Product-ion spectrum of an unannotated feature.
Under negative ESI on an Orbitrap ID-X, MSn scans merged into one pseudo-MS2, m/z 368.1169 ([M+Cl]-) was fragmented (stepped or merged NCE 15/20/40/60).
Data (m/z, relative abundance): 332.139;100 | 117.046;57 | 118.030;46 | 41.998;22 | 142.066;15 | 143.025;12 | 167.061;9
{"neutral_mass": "333.1477", "precursor_ion": "C20H19ClN3O2-", "fragments": "332.139 C20H18N3O2-; 142.066 C10H8N-; 118.030 C7H4NO-; 117.046 C7H5N2-; 41.998 CNO-", "neutral_losses": "ClH (hydrogen chloride) to 332.139", "diagnostic_ions": "41.998 = cyanate", "formula": "C20H19N3O2", "rdbe": "13", "groups": "amide, benzene ring, pyridine", "smiles": "CCOc1ccccc1C=NNC(=O)c1cc2ccccc2nc1C", "name": "N'-(2-ethoxybenzylidene)-2-methyl-3-quinolinecarbohydrazide"}
